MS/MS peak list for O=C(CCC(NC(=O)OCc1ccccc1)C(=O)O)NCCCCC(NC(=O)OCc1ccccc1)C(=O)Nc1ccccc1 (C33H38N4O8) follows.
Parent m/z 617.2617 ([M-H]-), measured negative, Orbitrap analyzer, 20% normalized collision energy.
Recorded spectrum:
#m/z	intensidade [%]	atribuição
357.1552	100
401.1451	43	C19H21N4O6-
509.2022	17	C26H29N4O7-
